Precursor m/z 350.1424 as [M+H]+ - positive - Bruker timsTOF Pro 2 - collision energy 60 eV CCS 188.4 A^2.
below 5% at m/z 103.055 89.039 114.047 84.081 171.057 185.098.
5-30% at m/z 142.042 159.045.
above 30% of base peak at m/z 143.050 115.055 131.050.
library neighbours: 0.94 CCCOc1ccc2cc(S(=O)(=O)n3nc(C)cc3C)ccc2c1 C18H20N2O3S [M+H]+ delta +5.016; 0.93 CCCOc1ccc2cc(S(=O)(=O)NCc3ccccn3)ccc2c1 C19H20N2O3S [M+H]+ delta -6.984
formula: C18H23NO4S
fragments: 143.050 C10H7O+, 142.042 C10H6O+, 115.055 C9H7+, 114.047 C9H6+, 84.081 C5H10N+
name: N-[(oxolan-2-yl)methyl]-6-propoxynaphthalene-2-sulfonamide
smiles: CCCOc1ccc2cc(S(=O)(=O)NCC3CCCO3)ccc2c1
